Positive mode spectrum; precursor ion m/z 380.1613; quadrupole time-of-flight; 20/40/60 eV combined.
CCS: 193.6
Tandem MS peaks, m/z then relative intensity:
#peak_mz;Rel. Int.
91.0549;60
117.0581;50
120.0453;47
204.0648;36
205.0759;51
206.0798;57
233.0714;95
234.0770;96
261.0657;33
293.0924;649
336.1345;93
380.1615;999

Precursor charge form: [M+H]+. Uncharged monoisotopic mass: 379.1532. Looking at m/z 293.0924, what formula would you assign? C17H13N2O3+. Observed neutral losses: C4H9NO (morpholine) to 293.0924. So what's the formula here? C21H21N3O4. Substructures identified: ester, methoxy, benzene ring, morpholine, pyrimidine. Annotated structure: COC(=O)c1ccc2c(=O)n(-c3ccc(C)cc3)c(N3CCOCC3)nc2c1.
